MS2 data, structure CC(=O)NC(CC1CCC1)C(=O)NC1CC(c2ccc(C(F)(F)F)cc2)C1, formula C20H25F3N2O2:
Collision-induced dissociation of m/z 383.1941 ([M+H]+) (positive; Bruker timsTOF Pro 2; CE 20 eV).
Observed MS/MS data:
98.097/27 "C6H12N+"
140.108/100 "C8H14NO+"
168.103/46 "C9H14NO2+"
199.074/35 "C11H10F3+"
216.101/37 "C11H13F3N+"
341.185/7 "C18H24F3N2O+"
383.195/3 "C20H26F3N2O2+"
Ion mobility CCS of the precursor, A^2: 202.3
